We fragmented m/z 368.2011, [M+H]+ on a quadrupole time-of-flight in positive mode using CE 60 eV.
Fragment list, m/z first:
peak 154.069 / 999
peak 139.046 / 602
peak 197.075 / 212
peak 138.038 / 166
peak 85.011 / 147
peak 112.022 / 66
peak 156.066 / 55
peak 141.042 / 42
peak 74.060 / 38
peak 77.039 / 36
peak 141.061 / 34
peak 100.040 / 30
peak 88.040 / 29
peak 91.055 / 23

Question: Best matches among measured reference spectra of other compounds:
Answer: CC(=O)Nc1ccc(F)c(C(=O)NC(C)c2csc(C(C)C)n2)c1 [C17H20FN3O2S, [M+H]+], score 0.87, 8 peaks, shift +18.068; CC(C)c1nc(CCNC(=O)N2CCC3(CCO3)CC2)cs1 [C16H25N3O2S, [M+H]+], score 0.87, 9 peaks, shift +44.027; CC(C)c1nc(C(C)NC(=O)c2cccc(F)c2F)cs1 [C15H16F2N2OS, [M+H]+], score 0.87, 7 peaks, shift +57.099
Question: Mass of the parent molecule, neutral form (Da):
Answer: 367.1930
Question: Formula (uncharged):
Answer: C18H29N3O3S
Question: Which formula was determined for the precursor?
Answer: C18H30N3O3S+
Question: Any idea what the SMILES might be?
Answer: CC(C)c1nc(CCNC(=O)N2CCOC3(CCOCC3)CC2)cs1
